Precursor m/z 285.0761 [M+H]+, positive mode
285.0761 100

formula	C16H12O5
instrument	Orbitrap ID-X
collision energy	NCE 15
